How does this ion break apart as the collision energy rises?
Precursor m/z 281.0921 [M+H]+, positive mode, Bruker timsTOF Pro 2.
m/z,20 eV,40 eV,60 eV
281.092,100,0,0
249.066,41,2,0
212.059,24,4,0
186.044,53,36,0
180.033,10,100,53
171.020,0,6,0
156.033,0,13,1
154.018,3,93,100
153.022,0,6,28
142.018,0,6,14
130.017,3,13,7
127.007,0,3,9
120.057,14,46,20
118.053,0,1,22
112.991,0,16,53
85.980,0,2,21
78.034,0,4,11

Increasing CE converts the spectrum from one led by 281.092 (C11H14ClN6O+) to one led by 154.018 (C6H5ClN3+).
- Elemental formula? C11H13ClN6O
- 2D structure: COC1CC(c2ncn[nH]2)N(c2ncc(Cl)cn2)C1
